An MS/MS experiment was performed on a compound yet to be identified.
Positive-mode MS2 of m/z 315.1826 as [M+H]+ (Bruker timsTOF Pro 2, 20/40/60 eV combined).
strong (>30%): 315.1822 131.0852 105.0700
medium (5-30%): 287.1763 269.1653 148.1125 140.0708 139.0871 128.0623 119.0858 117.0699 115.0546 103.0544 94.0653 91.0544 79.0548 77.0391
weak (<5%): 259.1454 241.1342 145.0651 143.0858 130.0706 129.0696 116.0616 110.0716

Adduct [M+H]+ -> M = 315.1826 - 1.0073 = 314.1753 Da
Only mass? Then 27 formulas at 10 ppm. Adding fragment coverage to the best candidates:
C14H23FN4O3 -0.3 ppm, 94%
C17H22N4O2 +3.3 ppm, 96%
C12H20F2N8 -8.2 ppm, 83%
C10H19FN10O +8.2 ppm, 88%
Result: C17H22N4O2 (+3.3 ppm, RDBE 9). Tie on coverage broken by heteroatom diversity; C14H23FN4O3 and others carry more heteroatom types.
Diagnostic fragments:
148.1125 C10H14N+, loss of C7H9N3O2
131.0852 C10H11+, loss of C7H12N4O2
128.0623 C10H8+, loss of C7H15N4O2
119.0858 C9H11+, loss of C8H12N4O2
105.0700 C8H9+, loss of C9H14N4O2
103.0544 C8H7+, loss of C9H16N4O2
91.0544 C7H7+, loss of C10H16N4O2; benzyl/tropylium
79.0548 C6H7+, loss of C11H16N4O2
77.0391 C6H5+, loss of C11H18N4O2; phenyl
Candidate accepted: Cc1ccccc1CC(CO)NC(=O)Cn1cc(C2CC2)nn1, C17H22N4O2.
